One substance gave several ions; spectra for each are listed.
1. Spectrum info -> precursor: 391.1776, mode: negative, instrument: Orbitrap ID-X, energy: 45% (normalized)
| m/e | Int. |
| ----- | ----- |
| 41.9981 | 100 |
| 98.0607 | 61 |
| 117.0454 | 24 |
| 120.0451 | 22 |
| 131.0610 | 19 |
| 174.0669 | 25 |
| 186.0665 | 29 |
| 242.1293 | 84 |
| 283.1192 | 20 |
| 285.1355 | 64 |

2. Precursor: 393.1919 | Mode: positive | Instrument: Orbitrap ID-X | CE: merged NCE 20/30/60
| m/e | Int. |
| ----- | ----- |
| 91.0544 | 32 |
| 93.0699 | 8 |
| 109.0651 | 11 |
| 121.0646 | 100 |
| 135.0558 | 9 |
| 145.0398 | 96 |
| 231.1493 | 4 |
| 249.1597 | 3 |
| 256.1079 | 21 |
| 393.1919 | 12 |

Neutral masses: 392.1849 from 391.1776 as [M-H]-; 392.1846 from 393.1919 as [M+H]+.
Formula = C22H24N4O3
Fragments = from the [M+H]+ precursor, 256.1079 C14H14N3O2+, 145.0398 C8H5N2O+, 121.0646 C8H9O+, 109.0651 C7H9O+, 91.0544 C7H7+
Smiles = COc1ccccc1CNC(=O)C1CCCN(C(=O)c2ccc3[nH]ncc3c2)C1
